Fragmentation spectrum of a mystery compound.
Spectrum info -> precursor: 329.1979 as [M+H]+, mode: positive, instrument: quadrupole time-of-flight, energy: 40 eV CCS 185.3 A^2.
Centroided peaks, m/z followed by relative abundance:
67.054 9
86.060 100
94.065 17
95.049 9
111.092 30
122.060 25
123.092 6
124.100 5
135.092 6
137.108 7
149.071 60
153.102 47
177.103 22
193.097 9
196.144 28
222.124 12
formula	C18H24N4O2
smiles	Cc1cccc(NC(=O)N2CCOCC2c2c(C)nn(C)c2C)c1
name	N-(3-methylphenyl)-3-(1,3,5-trimethyl-1H-pyrazol-4-yl)morpholine-4-carboxamide
